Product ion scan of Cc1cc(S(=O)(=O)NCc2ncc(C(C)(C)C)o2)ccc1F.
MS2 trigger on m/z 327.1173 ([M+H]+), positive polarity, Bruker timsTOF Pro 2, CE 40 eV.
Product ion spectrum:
68.0498 5
77.0391 3
79.0544 13
80.0500 5
81.0576 10
84.0449 2
94.0653 19
96.0811 100
109.0451 17
138.0918 16
173.0066 2
Collision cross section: 180.8
